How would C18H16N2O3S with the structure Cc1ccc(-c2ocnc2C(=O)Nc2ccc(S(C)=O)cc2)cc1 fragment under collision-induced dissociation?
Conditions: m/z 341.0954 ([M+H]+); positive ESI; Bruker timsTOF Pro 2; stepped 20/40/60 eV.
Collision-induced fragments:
ABUNDANT: [130.0661 / 186.0558]
LESS ABUNDANT: [91.0555 / 103.0553 / 119.0500 / 138.0383 / 158.0608 / 341.0961]
LOW ABUNDANCE: [324.0924]
